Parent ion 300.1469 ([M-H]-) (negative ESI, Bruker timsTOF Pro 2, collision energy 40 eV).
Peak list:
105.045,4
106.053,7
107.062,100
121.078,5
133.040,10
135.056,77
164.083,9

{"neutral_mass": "301.1539", "formula": "C15H19N5O2", "groups": "amide; imidazole; pyrazole", "smiles": "Cn1nc(C(=O)NC2(c3ncc[nH]3)CCOC2)cc1C1CC1"}
